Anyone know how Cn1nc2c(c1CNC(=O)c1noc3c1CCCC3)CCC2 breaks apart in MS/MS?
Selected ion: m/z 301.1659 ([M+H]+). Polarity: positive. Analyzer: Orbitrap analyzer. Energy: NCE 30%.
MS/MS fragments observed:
Peak m/z,Intensity
135.0912,999
123.0911,865
301.1660,237
178.0971,66
136.0989,23
